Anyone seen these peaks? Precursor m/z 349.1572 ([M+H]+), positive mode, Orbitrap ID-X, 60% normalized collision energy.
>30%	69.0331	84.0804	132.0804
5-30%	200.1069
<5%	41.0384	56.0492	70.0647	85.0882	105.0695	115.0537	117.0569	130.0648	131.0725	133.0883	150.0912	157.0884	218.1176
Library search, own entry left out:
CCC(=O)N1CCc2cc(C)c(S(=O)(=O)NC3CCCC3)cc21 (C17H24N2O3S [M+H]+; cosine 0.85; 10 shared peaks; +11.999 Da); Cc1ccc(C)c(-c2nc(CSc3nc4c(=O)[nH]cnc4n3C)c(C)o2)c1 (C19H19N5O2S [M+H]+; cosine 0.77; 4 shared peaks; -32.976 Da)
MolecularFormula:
C18H24N2O3S
Looking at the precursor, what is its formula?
C18H25N2O3S+
Which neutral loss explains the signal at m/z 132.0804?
C9H15NO3S
Are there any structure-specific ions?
84.0804 = tetrahydropyridinium (piperidine type)
Translate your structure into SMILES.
C1CCN(S(=O)(=O)c2cc3c(cc2C)CCN3C(=O)C2CC2)CC1
Which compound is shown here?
1-CYCLOPROPANECARBONYL-5-METHYL-6-(PIPERIDINE-1-SULFONYL)-2,3-DIHYDRO-1H-INDOLE
